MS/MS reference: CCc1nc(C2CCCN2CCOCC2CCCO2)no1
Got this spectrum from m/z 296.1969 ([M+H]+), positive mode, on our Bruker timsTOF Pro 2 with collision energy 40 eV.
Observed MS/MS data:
198.150 999
96.081 313
98.097 256
85.065 100
129.091 66
67.054 64
70.065 59
73.028 57
84.081 54
194.129 35
114.092 29
99.044 24
